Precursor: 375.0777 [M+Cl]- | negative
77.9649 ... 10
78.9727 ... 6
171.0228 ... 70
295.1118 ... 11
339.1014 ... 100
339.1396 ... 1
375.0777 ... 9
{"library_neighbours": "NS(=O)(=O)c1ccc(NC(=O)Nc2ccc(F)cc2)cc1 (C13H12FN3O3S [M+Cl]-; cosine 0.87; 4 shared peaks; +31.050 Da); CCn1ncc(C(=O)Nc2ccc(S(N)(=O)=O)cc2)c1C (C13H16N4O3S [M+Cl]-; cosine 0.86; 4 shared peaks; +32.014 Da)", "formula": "C15H20N2O5S", "precursor_ion": "C15H20ClN2O5S-", "fragments": "339.1014 C15H19N2O5S-, 295.1118 C14H19N2O3S-, 171.0228 C6H7N2O2S-, 78.9727 HNO2S-, 77.9649 NO2S-", "neutral_losses": "ClH (hydrogen chloride) to 339.1014", "smiles": "S(N)(=O)(=O)c1ccc(NC(=O)CCC2CC(C)(C)OC2=O)cc1", "instrument": "Orbitrap ID-X, MSn scans merged into one pseudo-MS2", "collision_energy": "NCE 15/20/40/60 merged"}
